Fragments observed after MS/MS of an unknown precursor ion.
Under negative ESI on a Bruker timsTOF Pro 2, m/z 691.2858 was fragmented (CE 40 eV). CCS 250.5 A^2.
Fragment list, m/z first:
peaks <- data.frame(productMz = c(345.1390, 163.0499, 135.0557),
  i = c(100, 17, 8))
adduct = [2M-H]-
neutral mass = 346.1463
fragments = 345.1390 C17H21N4O2S-, 135.0557 C7H7N2O-
formula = C17H22N4O2S
smiles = Cc1nc(C)c(CC(=O)N2CCN(Cc3ccsc3)CC2)c(=O)[nH]1
